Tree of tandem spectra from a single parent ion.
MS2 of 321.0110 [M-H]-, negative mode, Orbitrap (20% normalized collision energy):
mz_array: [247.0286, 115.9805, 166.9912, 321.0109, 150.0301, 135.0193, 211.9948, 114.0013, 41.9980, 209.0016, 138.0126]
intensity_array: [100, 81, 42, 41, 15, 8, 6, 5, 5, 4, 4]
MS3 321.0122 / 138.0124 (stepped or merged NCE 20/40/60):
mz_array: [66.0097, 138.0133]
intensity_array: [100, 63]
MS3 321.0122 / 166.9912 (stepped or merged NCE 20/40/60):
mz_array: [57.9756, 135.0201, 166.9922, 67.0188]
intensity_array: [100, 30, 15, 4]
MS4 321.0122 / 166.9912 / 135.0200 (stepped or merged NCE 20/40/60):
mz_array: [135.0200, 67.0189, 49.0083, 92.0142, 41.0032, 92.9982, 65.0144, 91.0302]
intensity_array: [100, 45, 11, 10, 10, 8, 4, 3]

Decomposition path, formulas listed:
C12H9N4O3S2-, minus C6H6N2OS gives C6H3N2O2S-, minus S gives C6H3N2O2-
FORMULA: C12H10N4O3S2
SMILES: Cc1csc(NC(=O)CSc2nnc(-c3ccco3)o2)n1
